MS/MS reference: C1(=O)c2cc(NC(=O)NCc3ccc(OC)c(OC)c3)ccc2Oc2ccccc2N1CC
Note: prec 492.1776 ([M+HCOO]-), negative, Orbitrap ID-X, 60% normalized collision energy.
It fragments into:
**HIGH (above 30% of base peak)** 44.9977, 224.0582
**MID (5-30%)** 190.0864, 197.0710, 225.1022, 253.0975 [C15H13N2O2-]
